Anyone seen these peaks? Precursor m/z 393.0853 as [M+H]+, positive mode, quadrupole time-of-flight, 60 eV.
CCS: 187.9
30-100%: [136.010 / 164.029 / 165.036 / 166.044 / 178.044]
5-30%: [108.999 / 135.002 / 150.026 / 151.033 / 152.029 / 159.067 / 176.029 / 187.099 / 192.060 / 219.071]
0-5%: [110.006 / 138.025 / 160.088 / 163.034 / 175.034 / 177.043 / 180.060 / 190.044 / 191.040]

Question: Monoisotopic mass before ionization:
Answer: 392.0777
Question: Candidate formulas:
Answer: C17H17FN4O2S2 (+0.8 ppm), C13H18Cl2F4N4O (-3.5 ppm), C20H19ClFO3P (+9.1 ppm); 207 CHNOPSFCl formulas within 10 ppm
Question: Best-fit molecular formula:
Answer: C17H17FN4O2S2
Question: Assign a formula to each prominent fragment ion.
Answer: 166.044 C7H8N3S+
Question: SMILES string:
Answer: Cc1ccc(S(=O)(=O)N2CCN(c3ncnc4ccsc34)CC2)cc1F
Question: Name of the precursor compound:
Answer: 1-(3-fluoro-4-methylbenzenesulfonyl)-4-{thieno[3,2-d]pyrimidin-4-yl}piperazine
